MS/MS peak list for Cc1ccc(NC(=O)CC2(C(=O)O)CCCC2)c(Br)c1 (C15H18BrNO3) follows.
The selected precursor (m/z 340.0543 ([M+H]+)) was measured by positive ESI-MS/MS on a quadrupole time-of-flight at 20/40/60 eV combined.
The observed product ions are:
{67.054, 17%}; {81.070, 17%};
{83.086, 35%}; {104.050, 26%};
{105.058, 44%}; {106.065, 16%};
{107.074, 25%}; {109.066, 15%};
{127.076, 37%}; {183.976, 100%};
{185.992, 55%}; {211.971, 29%};
{252.039, 18%}; {294.049, 82%};
{322.045, 62%}
CCS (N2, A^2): 168.2
